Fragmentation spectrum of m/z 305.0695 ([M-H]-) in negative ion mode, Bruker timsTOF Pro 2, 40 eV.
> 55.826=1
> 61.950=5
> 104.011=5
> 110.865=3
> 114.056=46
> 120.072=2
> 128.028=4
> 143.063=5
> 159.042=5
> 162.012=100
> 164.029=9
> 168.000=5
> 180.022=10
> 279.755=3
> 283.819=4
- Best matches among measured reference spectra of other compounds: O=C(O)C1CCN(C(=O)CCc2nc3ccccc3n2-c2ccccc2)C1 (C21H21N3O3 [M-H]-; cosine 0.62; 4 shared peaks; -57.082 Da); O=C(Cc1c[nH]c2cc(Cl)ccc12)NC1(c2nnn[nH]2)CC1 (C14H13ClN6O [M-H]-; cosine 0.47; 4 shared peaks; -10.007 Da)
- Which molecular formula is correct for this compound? C15H15ClN2O3
- Assign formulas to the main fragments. 164.029 C9H7ClN-, 162.012 C9H5ClN-, 114.056 C5H8NO2-
- Functional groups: carboxylic acid, amide, benzene ring, indole, aryl chloride
- What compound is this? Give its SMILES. O=C(Cc1c[nH]c2ccc(Cl)cc12)NC1CC(C(=O)O)C1
- Compound: (1r,3r)-3-[2-(5-chloro-1H-indol-3-yl)acetamido]cyclobutane-1-carboxylic acid
